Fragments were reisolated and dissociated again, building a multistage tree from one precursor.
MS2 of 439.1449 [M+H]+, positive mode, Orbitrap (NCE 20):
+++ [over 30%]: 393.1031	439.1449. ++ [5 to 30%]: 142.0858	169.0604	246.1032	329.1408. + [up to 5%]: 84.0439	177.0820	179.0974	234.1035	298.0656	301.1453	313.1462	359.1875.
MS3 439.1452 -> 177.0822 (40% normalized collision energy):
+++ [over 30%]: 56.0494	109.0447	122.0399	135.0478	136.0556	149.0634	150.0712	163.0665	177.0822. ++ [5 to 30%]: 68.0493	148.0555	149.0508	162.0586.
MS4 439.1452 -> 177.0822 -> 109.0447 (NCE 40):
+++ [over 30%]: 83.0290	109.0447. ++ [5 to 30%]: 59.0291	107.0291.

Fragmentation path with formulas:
C19H24FN4O5S+ -(C9H14N2O5S)-> C10H10FN2+ -(C3H4N2)-> C7H6F+
1. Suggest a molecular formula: C19H23FN4O5S
2. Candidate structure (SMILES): S1(=O)(=O)N=C(C)C(C(=O)OCC)=CN1CC(=O)N1CCN(c2ccc(F)cc2)CC1
